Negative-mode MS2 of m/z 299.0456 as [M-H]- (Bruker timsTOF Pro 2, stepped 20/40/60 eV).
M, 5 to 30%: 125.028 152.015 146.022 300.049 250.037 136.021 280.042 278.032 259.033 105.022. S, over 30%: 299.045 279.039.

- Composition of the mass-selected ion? C13H7F4N2O2-
- Assigned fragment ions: 279.039 C13H6F3N2O2-, 152.015 C7H3FNO2-, 146.022 C6H3F3N-, 136.021 C7H3FNO-, 125.028 C6H4FNO-
- Neutral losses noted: FH (hydrogen fluoride) to 279.039
- Anyone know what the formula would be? C13H8F4N2O2
- Rings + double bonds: 9
- 2D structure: O=C(Nc1ccc(O)cc1F)c1cccnc1C(F)(F)F
